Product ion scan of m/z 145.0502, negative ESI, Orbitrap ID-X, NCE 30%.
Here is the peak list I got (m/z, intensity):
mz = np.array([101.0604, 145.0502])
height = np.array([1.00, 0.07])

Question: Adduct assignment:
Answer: [M-H]-
Question: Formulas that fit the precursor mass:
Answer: C6H10O4 (-3.0 ppm)
Question: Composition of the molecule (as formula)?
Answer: C6H10O4
Question: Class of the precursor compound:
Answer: Lipids and lipid-like molecules > Fatty Acyls > Fatty acids and conjugates
Question: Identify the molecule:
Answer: 2,2-DIMETHYLSUCCINIC ACID
Question: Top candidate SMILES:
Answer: CC(C)(CC(=O)O)C(=O)O
